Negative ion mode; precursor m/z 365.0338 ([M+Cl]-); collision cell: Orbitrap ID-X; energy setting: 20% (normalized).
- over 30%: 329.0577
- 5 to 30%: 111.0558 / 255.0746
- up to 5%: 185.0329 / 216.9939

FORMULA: C14H13F3N2O2S
FRAGMENTS: 329.0577 C14H12F3N2O2S-
NEUTRAL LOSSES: ClH (hydrogen chloride) to 329.0577
SMILES: Cc1nc(SCC(=O)Nc2cccc(C(F)(F)F)c2)oc1C
NAME: 2-[(4,5-dimethyl-1,3-oxazol-2-yl)sulfanyl]-N-[3-(trifluoromethyl)phenyl]acetamide
